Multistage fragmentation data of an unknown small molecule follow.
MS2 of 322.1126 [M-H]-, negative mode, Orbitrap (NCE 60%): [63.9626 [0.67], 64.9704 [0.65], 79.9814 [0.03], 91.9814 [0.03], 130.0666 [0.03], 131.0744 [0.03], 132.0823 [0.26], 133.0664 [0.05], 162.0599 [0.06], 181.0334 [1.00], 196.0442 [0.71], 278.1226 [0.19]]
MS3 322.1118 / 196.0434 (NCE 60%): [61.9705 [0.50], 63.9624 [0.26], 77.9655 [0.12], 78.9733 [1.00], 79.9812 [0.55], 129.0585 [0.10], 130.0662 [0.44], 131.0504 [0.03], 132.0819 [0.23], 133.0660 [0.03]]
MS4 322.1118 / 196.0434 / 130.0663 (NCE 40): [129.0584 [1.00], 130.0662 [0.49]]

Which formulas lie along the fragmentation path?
C16H20NO4S-, minus C7H10O2 gives C9H10NO2S-
Give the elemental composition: C16H21NO4S. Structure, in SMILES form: O=C(O)CC1CCCCN1S(=O)(=O)c1ccc2c(c1)CCC2.
